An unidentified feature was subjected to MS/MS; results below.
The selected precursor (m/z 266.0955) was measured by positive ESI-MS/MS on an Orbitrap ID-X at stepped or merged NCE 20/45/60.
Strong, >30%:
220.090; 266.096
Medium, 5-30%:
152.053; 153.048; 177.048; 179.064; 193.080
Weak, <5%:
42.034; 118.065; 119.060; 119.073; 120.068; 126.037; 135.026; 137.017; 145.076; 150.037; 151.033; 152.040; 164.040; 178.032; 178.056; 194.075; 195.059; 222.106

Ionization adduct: [M+H]+. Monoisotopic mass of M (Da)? 265.0885. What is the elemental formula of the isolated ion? C12H16N3O2S+. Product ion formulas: 220.090 C11H14N3S+; 194.075 C9H12N3S+; 179.064 C9H11N2S+; 177.048 C9H9N2S+. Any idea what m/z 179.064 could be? C9H11N2S+. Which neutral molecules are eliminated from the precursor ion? CH2O2 (formic acid (or H2O + CO)) to 220.090. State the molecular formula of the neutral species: C12H15N3O2S. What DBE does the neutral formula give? 7. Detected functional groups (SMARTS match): carboxylic acid; aniline nitrogen; thiophene; pyrimidine. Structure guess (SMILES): Cc1nc(NC(C)C(=O)O)c2c(C)c(C)sc2n1.
